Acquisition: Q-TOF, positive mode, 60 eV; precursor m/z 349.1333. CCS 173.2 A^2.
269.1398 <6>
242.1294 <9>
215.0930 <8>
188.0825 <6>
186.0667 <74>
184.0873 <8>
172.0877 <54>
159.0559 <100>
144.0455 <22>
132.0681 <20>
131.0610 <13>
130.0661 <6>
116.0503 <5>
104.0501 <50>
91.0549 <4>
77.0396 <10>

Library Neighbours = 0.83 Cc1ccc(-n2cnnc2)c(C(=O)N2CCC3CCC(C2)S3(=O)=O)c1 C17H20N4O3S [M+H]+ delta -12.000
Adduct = [M+H]+
Neutral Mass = 348.1256
Formula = C16H20N4O3S
Fragments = 242.1294 C14H16N3O+; 186.0667 C10H8N3O+; 144.0455 C9H6NO+; 104.0501 C7H6N+; 77.0396 C6H5+
Groups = amide, sulfone, benzene ring, piperidine
Smiles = Cc1ccc(-n2cnnc2)c(C(=O)N2CCCC(S(C)(=O)=O)C2)c1
Name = 3-methanesulfonyl-1-[5-methyl-2-(4H-1,2,4-triazol-4-yl)benzoyl]piperidine
